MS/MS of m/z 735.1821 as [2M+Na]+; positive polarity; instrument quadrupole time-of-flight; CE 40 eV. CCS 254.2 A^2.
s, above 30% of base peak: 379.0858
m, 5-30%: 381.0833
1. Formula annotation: C16H21ClN2O3S
